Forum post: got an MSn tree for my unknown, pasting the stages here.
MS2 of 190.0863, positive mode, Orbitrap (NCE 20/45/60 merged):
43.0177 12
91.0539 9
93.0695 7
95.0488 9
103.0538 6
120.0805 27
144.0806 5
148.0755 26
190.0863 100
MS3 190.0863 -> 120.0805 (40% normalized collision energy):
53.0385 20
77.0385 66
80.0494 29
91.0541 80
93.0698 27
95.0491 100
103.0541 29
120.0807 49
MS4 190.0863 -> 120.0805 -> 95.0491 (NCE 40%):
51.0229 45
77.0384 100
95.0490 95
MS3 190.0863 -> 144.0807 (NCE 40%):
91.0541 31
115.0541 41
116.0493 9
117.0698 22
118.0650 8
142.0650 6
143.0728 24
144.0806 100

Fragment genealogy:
C11H12NO2+ -(C3H2O2)-> C8H10N+
C11H12NO2+ -(CH2O2)-> C10H10N+
1. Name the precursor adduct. [M+H-H2O]+
2. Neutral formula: C11H13NO3
3. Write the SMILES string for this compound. CC(=O)Nc1c(C)cc(C)cc1C(=O)O
4. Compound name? 2-acetamido-3,5-dimethylbenzoic acid
